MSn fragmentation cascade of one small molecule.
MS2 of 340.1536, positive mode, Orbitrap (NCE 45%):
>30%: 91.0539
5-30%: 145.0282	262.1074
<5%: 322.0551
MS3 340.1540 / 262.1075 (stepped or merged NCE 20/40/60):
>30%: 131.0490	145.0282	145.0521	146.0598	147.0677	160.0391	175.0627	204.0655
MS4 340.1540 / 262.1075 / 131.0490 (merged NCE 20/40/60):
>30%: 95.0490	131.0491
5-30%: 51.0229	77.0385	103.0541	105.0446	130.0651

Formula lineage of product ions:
C20H22NO4+, minus C6H6 gives C14H16NO4+, minus C5H9NO3 gives C9H7O+
{"adduct": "[M+H]+", "formula": "C20H21NO4", "smiles": "c1(CN2CCc3c(OCC(=O)OCC)cccc3C2=O)ccccc1"}
